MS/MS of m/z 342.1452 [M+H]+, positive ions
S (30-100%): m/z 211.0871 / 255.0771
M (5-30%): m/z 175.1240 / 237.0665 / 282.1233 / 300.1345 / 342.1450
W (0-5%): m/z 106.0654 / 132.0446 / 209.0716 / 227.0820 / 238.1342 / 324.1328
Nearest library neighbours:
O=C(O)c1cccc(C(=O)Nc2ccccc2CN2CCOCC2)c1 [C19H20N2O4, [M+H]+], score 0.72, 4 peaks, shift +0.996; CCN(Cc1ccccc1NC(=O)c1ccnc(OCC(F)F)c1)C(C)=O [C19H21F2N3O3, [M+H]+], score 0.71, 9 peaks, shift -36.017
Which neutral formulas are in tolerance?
C9H21FN7O4P (+0.8 ppm), C18H19N3O4 (+1.1 ppm), C12H20N7O3P (+4.1 ppm), C16H24FN3S2 (-4.8 ppm); 56 CHNOPSFCl formulas within 10 ppm
Predicted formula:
C18H19N3O4
Precursor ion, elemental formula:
C18H20N3O4+
Structural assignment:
CCN(Cc1ccccc1NC(=O)c1ccc(C(=O)O)nc1)C(C)=O
MS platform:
Bruker timsTOF Pro 2
Collision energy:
20 eV
Collision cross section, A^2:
183.5
